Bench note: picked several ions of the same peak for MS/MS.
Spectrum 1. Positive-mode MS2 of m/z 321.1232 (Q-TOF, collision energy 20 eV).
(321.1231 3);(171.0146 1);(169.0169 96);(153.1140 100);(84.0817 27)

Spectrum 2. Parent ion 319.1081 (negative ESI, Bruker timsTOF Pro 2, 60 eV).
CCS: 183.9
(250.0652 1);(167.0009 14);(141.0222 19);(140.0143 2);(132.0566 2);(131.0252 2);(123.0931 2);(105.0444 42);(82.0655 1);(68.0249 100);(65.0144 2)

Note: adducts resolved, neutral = 320.1159 from 321.1232 as [M+H]+, 320.1154 from 319.1081 as [M-H]-.
Q: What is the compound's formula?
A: C14H17ClN6O
Q: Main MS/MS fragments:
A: from the [M-H]- precursor, 167.0009 C7H4ClN2O-, 141.0222 C6H6ClN2-, 105.0444 C6H5N2-, 68.0249 C2H2N3-
Q: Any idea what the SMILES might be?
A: Cc1nccc(NC(=O)N2CCCC(n3ccnn3)C2)c1Cl
